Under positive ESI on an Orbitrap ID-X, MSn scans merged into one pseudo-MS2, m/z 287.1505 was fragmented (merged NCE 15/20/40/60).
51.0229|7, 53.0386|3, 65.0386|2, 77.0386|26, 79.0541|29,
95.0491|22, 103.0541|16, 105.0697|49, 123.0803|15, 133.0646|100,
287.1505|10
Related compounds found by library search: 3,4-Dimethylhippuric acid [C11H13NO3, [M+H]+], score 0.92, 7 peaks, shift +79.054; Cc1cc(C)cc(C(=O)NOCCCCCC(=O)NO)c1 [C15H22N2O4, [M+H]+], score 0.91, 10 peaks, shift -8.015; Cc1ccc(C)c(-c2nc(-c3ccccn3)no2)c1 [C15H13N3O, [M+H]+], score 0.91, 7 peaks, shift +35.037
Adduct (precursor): [M+H]+
Possible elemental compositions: C15H18N4O2 (+0.9 ppm), C15H26OS2 (+2.5 ppm), C12H19FN4O3 (-3.1 ppm), C13H23N2O3P (-4.9 ppm); 11 CHNOPSFCl formulas within 5 ppm
Elemental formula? C15H18N4O2
Diagnostic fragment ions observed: 77.0386 = phenyl
Propose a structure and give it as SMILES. Cc1ccc(C)c(C(=O)N2CC(n3cc(CO)nn3)C2)c1
